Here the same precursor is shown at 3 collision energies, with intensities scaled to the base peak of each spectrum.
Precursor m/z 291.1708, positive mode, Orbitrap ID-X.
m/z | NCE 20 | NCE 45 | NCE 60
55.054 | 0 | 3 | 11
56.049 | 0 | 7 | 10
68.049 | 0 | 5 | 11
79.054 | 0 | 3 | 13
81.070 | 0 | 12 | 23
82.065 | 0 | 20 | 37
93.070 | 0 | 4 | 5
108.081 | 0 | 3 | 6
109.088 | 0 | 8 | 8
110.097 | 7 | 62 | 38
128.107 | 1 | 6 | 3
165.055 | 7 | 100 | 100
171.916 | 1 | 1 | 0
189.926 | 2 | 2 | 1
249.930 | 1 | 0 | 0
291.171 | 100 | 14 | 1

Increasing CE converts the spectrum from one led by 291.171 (C16H23N2O3+) to one led by 165.055 (C9H9O3+).
1. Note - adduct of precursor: [M+H]+
2. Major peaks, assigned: 165.055 C9H9O3+; 110.097 C7H12N+; 82.065 C5H8N+; 81.070 C6H9+; 79.054 C6H7+; 68.049 C4H6N+; 56.049 C3H6N+; 55.054 C4H7+
3. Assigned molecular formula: C16H22N2O3
4. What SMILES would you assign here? N12CCC(CC1)C(NC(=O)c1cc(OC)ccc1OC)C2
